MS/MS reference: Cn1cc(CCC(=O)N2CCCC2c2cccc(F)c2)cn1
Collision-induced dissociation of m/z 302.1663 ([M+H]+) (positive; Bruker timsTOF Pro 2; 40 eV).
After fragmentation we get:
intense (30-100%) at m/z 95.061 [C5H7N2+] / 149.076 [C10H10F+].
moderate (5-30%) at m/z 109.045 [C7H6F+] / 137.071 [C7H9N2O+].
faint (0-5%) at m/z 109.077 / 129.070 [C10H9+] / 134.053 [C9H7F+] / 147.061 [C10H8F+] / 166.103 [C10H13FN+].
